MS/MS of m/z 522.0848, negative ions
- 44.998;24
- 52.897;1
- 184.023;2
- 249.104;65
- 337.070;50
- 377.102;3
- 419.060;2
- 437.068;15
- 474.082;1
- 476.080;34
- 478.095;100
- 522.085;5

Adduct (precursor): [M+HCOO]-. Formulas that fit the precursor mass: C12H15F4N7O9 (-0.3 ppm), C16H25ClFNO10S (-1.2 ppm), C21H15F4N5O2S (-3.5 ppm); 203 CHNOPSFCl formulas within 5 ppm. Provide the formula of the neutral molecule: C21H15F4N5O2S. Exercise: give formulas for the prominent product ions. 478.095 C21H16F4N5O2S-; 476.080 C21H14F4N5O2S-. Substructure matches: amide; lactam; aniline nitrogen; nitrile; benzene ring; pyridine; trifluoromethyl. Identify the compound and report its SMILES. CNC(=O)c1ccc(N2C(=S)N(c3cnc(C#N)c(C(F)(F)F)c3)C(=O)C23CCC3)cc1F. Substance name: apalutamide. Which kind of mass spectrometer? Orbitrap ID-X. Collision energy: 15% (normalized).
